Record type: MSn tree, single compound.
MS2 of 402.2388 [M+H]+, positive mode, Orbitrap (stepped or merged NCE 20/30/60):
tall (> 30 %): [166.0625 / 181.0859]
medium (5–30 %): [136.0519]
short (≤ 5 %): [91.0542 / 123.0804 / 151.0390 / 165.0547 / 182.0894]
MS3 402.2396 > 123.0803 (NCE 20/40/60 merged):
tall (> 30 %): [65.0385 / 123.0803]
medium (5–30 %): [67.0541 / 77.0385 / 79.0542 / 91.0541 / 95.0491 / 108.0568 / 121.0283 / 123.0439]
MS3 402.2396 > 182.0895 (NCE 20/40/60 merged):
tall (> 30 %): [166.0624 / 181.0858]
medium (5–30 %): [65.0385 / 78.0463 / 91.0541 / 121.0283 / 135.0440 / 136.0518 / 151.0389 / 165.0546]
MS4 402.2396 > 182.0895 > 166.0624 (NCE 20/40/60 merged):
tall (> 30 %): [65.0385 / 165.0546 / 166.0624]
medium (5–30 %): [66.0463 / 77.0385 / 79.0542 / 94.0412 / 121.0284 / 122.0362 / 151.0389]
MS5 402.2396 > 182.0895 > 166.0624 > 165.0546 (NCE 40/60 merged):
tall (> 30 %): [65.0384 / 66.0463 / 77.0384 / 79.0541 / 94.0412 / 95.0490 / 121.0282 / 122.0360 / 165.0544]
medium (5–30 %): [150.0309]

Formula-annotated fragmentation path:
C22H32N3O4+ -(C14H21N3O3)-> C8H11O+
{"formula": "C22H31N3O4", "smiles": "COc1ccc(CN2CCN(C(=O)Cn3c(C)ccc3C)CC2)c(OC)c1OC", "name": "2-(2,5-dimethyl-1H-pyrrol-1-yl)-1-[4-(2,3,4-trimethoxybenzyl)piperazin-1-yl]ethanone"}
